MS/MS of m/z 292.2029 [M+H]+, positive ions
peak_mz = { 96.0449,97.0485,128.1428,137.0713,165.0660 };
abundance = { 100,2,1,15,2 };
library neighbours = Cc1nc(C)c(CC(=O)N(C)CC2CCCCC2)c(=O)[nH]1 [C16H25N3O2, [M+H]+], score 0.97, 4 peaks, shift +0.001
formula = C16H25N3O2
fragments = 137.0713 C7H9N2O+, 96.0449 C5H6NO+
smiles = Cc1nc(C)c(CC(=O)N(CCC(C)C)C2CC2)c(=O)[nH]1
instrument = Bruker timsTOF Pro 2
collision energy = 60 eV
ccs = 172.5
